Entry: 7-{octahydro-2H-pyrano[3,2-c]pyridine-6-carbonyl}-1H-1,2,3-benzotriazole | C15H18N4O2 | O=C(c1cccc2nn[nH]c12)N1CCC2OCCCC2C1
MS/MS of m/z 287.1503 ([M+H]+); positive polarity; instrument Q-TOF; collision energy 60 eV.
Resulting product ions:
Intense, above 30% of base peak: 146.0356 [C7H4N3O+],118.0294,90.0344 [C6H4N+]
Moderate, 5-30%: 63.0239 [C5H3+]
Faint, below 5%: 96.0809 [C6H10N+]
